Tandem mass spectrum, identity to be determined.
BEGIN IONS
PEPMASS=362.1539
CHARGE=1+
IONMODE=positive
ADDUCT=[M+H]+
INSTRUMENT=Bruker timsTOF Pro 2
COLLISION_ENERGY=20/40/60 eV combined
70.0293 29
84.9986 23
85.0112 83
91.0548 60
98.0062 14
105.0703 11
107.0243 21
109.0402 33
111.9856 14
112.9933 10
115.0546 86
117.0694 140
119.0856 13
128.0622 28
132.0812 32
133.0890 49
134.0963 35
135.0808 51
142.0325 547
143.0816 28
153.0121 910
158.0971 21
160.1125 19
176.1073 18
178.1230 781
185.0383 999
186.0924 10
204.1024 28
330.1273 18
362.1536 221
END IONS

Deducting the [M+H]+ adduct from the precursor gives 362.1539 - 1.0073 = 361.1466 Da.
77 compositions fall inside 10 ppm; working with C18H23N3O3S (+1.7 ppm; RDBE 9).
With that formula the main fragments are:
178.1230 C11H16NO+, loss of C7H8N2O2S
153.0121 C6H5N2OS+, loss of C12H19NO2
142.0325 C6H8NOS+, loss of C12H16N2O2
135.0808 C9H11O+, loss of C9H13N3O2S
117.0694 C9H9+, loss of C9H15N3O3S
115.0546 C9H7+, loss of C9H17N3O3S
91.0548 C7H7+, loss of C11H17N3O3S
Pieces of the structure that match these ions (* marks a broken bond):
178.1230 *N1CCOC(C)(c2ccccc2)C1
153.0121 *Cc1nc(CNC(*)=O)cs1
142.0325 *Cc1csc(COC)n1
117.0694 *CC(*)(C)c1ccccc1
ID: COCc1nc(CNC(=O)N2CCOC(C)(c3ccccc3)C2)cs1  FORMULA: C18H23N3O3S
